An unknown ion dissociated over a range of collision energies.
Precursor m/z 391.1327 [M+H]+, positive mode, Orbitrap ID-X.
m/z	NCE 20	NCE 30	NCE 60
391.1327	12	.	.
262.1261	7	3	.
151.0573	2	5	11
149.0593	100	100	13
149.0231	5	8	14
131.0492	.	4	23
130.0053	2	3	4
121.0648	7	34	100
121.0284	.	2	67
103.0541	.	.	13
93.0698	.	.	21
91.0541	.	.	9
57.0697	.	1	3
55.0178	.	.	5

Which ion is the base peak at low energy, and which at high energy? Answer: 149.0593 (C9H9O2+) and 121.0648 (C8H9O+), respectively.
1. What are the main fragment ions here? 149.0593 C9H9O2+, 131.0492 C9H7O+, 121.0648 C8H9O+, 121.0284 C7H5O2+, 103.0541 C8H7+, 93.0698 C7H9+
2. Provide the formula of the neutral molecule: C19H22N2O5S
3. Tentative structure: CCOc1ccccc1C(=O)Nc1cc(N2CCCS2(=O)=O)ccc1OC
